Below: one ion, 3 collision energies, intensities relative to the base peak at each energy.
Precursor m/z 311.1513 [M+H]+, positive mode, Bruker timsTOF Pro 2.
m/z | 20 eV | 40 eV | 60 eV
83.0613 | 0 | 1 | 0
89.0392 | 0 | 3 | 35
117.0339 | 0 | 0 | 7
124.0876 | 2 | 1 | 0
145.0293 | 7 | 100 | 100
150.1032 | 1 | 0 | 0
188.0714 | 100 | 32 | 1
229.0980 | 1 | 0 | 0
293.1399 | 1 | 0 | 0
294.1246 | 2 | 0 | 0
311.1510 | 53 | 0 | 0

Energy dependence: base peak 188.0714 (C11H10NO2+) at low CE -> 145.0293 (C9H5O2+) at high CE.
{"fragments": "188.0714 C11H10NO2+, 145.0293 C9H5O2+, 89.0392 C7H5+", "formula": "C17H18N4O2", "smiles": "Cn1cc(C2CNCCN2C(=O)c2coc3ccccc23)cn1"}
